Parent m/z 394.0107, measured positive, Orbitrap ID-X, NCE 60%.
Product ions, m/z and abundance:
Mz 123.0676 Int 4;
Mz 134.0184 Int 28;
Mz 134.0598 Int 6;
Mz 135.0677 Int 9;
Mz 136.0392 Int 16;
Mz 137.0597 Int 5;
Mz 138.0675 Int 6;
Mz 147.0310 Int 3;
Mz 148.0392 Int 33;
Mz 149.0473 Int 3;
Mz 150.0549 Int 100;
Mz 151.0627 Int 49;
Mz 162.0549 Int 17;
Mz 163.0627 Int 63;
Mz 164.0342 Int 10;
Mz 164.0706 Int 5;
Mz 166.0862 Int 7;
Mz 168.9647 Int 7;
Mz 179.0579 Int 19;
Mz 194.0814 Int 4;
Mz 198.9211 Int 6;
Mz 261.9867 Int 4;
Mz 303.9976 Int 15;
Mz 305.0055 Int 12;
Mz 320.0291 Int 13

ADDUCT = [M+H]+
NEUTRAL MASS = 393.0034
FORMULA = C17H16BrNO3S
FRAGMENTS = 179.0579 C9H9NO3+, 163.0627 C9H9NO2+, 162.0549 C9H8NO2+, 151.0627 C8H9NO2+, 150.0549 C8H8NO2+, 148.0392 C8H6NO2+, 136.0392 C7H6NO2+, 134.0184 C8H6S+
SMILES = COc1ccc(N2C(=O)CSC2c2cccc(Br)c2)c(OC)c1
